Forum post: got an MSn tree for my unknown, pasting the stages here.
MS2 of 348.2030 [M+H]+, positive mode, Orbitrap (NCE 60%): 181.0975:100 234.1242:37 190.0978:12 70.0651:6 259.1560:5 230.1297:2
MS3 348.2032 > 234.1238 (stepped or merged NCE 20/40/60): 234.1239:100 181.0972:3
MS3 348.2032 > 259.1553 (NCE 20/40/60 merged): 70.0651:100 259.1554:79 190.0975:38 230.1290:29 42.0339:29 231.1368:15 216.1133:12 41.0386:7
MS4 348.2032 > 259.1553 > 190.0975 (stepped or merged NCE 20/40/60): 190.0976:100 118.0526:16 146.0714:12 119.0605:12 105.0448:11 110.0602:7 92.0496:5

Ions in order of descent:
C17H26N5O3+ -(C5H10N2O)-> C12H16N3O2+
C17H26N5O3+ -(C3H7NO2)-> C14H19N4O+ -(C4H7N)-> C10H12N3O+
Formula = C17H25N5O3
Smiles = CCNC(=O)N1CCN(C(=O)c2cc(N3CCOCC3)ccn2)CC1
